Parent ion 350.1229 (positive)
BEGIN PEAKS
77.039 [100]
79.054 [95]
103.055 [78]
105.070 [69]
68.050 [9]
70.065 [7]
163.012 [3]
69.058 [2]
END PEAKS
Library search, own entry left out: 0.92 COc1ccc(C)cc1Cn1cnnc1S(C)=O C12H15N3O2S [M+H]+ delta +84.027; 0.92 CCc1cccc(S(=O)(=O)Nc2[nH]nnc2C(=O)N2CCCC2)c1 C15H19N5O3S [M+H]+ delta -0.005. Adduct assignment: [M+H]+. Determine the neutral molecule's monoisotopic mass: 349.1148. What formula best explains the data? C18H20FNO3S. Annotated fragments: 105.070 C8H9+; 103.055 C8H7+; 79.054 C6H7+; 77.039 C6H5+; 68.050 C4H6N+. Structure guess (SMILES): O(c1ccccc1F)C1CCN(S(=O)(=O)c2cccc(CC)c2)C1. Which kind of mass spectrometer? Bruker timsTOF Pro 2. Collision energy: 60 eV. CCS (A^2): 174.7.
